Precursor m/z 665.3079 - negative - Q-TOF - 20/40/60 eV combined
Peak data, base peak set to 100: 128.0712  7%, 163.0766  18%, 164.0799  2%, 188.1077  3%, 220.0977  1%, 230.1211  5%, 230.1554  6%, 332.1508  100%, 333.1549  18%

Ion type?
[2M-H]-
What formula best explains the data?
C18H23NO5
Which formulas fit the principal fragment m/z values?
332.1508 C18H22NO5-, 230.1554 C15H20NO-, 230.1211 C14H16NO2-, 163.0766 C10H11O2-, 128.0712 C6H10NO2-
Putative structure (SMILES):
C1c2cccc(OCC(=O)N3CCCC(C(=O)O)C3)c2OC1(C)C
